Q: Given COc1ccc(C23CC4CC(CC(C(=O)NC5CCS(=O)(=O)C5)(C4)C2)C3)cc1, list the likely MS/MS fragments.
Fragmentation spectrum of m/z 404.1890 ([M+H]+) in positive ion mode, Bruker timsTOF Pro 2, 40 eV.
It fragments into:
- 241.1592,100 (C17H21O+)
- 185.0971,51 (C13H13O+)
- 121.0652,22 (C8H9O+)
- 93.0701,22 (C7H9+)
- 149.0969,18 (C10H13O+)
- 199.1124,17 (C14H15O+)
- 147.0814,9 (C10H11O+)
- 133.1017,6 (C10H13+)
- 105.0698,4 (C8H9+)
- 107.0856,3 (C8H11+)
- 81.0698,3 (C6H9+)
- 91.0545,3 (C7H7+)
